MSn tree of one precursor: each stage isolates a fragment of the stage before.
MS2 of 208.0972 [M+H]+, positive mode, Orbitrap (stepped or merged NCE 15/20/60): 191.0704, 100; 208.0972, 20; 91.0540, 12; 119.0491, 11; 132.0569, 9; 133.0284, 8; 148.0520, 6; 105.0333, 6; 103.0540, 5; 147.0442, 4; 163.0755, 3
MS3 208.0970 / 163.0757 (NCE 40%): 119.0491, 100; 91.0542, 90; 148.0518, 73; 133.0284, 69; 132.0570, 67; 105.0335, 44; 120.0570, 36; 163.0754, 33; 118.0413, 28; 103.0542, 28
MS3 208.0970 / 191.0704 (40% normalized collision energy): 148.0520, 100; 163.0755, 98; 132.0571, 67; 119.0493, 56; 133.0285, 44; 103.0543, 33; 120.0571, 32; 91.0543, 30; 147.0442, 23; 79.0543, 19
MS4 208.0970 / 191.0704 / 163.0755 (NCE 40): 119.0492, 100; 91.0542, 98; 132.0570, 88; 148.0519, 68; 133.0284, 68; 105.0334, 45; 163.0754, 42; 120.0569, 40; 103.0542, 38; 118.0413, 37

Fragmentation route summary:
C11H14NO3+, minus CH3NO gives C10H11O2+
C11H14NO3+, minus H3N gives C11H11O3+, minus CO gives C10H11O2+
formula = C11H13NO3
smiles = COc1ccc(C=CC(N)=O)cc1OC
name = 3,4-Dimethoxycinnamamide
